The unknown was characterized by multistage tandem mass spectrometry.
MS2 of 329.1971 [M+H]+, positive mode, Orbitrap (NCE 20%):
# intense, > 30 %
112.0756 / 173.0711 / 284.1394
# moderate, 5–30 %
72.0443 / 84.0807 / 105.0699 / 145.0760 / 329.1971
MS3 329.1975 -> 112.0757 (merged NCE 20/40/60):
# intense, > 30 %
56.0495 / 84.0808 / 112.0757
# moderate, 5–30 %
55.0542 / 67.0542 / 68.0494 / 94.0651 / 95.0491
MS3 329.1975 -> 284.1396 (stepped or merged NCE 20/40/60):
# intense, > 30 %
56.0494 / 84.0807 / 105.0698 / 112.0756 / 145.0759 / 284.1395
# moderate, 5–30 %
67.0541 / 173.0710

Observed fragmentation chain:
C18H25N4O2+ -(C12H15N3O)-> C6H10NO+
C18H25N4O2+ -(C2H7N)-> C16H18N3O2+
Assigned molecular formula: C18H24N4O2. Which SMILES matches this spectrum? c1(C2CCN(C(=O)N(C)C)CC2)nc(Cc2ccccc2C)no1.
